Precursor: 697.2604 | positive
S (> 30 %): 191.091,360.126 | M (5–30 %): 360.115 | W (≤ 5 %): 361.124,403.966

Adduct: [2M+Na]+
Neutral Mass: 337.1350
Formula: C15H17F2N5O2
Instrument: Bruker timsTOF Pro 2
Collision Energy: 60 eV
Ccs: 242.3
